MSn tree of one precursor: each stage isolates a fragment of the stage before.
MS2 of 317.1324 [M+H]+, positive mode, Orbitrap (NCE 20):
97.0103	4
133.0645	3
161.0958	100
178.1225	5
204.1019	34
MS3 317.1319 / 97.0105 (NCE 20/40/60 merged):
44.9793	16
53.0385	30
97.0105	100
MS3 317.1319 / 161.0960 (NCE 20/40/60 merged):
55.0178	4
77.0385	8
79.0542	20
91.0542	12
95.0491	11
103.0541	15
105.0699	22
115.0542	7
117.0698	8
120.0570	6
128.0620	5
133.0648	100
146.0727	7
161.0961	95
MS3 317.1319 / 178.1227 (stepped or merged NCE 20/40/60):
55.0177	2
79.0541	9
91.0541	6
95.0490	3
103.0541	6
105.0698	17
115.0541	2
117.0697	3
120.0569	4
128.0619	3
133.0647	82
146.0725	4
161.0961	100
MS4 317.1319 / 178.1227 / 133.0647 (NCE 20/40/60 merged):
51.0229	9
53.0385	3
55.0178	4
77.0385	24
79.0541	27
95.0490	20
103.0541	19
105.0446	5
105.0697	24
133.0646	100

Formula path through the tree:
C17H21N2O2S+, minus C12H16N2O2 gives C5H5S+
C17H21N2O2S+, minus C6H8N2OS gives C11H13O+
C17H21N2O2S+, minus C6H5NOS gives C11H16NO+, minus C2H7N gives C9H9O+
Formula: C17H20N2O2S
Smiles: CC(Cc1ccc2c(c1)CCO2)NC(=O)NCc1cccs1
